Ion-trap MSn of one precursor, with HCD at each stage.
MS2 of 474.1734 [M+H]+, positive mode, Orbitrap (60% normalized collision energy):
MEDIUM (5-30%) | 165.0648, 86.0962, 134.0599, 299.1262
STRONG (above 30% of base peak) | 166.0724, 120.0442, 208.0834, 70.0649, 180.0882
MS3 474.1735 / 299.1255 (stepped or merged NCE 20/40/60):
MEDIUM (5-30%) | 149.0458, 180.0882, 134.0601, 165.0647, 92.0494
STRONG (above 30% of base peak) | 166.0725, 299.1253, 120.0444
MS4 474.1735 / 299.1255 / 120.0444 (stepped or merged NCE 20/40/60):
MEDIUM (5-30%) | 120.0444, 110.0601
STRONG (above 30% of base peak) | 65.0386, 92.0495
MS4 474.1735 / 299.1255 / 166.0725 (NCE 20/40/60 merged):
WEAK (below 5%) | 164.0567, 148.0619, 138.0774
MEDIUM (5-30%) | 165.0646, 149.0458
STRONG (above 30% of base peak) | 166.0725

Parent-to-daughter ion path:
C20H24N7O7+, minus C6H9NO5 gives C14H15N6O2+, minus C7H9N5O gives C7H6NO+
C20H24N7O7+, minus C6H9NO5 gives C14H15N6O2+, minus C8H7NO gives C6H8N5O+
Formula	C20H23N7O7
Class	Pterins and derivatives
Np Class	Alkaloids > Pseudoalkaloids
Smiles	Nc1nc(=O)c2c([nH]1)NCC(CNc1ccc(C(=O)NC(CCC(=O)O)C(=O)O)cc1)N2C=O
Name	Calcium levofolinate
